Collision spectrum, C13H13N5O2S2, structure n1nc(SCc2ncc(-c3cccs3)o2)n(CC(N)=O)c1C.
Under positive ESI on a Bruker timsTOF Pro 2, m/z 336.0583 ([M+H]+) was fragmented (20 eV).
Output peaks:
164.017,100; 109.011,10; 166.013,6.
